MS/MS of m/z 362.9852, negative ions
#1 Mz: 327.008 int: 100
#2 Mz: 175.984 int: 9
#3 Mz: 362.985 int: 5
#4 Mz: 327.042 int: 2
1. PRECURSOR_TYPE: [M+Cl]-
2. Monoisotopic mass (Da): 328.0163
3. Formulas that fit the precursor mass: C7H16Cl2F2N4S2 (-1.1 ppm), C6H12Cl2F2N4O5 (+1.6 ppm), C10H11F3N2O3S2 (-1.6 ppm), C12H15ClF2O2S2 (-3.7 ppm); 58 CHNOPSFCl formulas within 5 ppm
4. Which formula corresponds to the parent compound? C10H11F3N2O3S2
5. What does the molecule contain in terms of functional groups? amide; sulfonamide; thiophene; trifluoromethyl
6. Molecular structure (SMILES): NS(=O)(=O)c1ccc(CC(=O)NC2(C(F)(F)F)CC2)s1
7. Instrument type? Orbitrap ID-X
8. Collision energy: NCE 15%
